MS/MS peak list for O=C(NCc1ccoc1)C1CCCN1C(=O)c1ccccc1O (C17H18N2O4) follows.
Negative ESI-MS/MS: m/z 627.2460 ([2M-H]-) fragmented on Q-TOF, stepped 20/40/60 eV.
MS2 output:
│ m/z (Th) │ I │
│ 114.056 │ 8 │
│ 190.086 │ 6 │
│ 193.098 │ 6 │
│ 216.066 │ 7 │
│ 313.120 │ 100 │
Collision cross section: 236.7
